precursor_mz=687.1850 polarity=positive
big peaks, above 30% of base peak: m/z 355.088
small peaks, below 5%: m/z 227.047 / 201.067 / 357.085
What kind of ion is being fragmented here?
[2M+Na]+
From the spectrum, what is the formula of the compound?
C12H20N4O3S2
MS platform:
Bruker timsTOF Pro 2
Energy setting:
40 eV
Collision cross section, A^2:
232.5
